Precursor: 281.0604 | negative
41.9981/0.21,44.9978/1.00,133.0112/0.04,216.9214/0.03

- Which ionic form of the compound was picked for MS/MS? [M+HCOO]-
- Give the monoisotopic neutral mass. 236.0619
- Give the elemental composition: C11H12N2O2S
- Interpreted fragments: 133.0112 C8H5S-, 44.9978 CHO2-, 41.9981 CNO-
- What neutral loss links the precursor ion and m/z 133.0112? C4H8N2O4
- List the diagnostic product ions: 41.9981 = cyanate
- Propose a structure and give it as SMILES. CC(c1cc2ccccc2s1)N(O)C(N)=O
- Chemical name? Zileuton
- Which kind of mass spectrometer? Orbitrap ID-X
- Collision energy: 60% (normalized)
